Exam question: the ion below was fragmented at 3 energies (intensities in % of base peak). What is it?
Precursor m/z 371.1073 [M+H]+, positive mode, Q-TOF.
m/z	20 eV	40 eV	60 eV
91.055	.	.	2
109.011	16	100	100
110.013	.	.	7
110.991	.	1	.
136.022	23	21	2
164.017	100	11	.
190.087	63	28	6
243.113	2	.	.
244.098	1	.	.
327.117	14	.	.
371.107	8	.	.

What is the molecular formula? C19H18N2O4S. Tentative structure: O=C(OCc1coc(-c2cccs2)n1)c1ccc(N2CCOCC2)cc1.
